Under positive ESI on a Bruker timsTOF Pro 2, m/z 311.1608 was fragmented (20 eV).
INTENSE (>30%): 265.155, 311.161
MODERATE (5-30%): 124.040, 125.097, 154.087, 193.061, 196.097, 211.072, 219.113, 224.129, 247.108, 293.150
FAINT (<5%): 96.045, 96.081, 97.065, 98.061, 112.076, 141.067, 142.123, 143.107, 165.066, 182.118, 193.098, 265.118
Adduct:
[M+H]+
For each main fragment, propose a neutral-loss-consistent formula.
265.155 C14H21N2O3+; 247.108 C13H15N2O3+; 211.072 C9H11N2O4+; 154.087 C8H12NO2+; 124.040 C6H6NO2+
Determine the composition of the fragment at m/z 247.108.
C13H15N2O3+
Losses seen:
CH2O2 (formic acid (or H2O + CO)) to 265.155
Which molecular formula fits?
C15H22N2O5
Any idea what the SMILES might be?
CCOC1CC(NC(=O)c2oc(C)nc2C)(C(=O)O)C1(C)C
